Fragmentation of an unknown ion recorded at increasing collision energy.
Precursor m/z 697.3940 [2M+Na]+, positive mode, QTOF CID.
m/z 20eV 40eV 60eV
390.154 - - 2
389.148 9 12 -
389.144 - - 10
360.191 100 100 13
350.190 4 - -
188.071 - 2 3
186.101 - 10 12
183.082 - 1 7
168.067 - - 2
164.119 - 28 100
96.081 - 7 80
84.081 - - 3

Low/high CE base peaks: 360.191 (C18H23N7Na+) / 164.119 (C9H14N3+).
FORMULA	C18H23N7
SMILES	Cc1cccc(C)c1-n1nnnc1CN1CCCC1Cn1cccn1
